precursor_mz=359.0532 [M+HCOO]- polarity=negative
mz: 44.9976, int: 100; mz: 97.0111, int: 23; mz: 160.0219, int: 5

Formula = C16H14N2OS2
Fragments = 160.0219 C9H6NS-; 97.0111 C5H5S-
Groups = amide, pyridine, thiophene
Smiles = Cc1ccc(C(=O)NCc2cncc(-c3cccs3)c2)s1
Instrument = Orbitrap ID-X
Collision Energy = NCE 60%
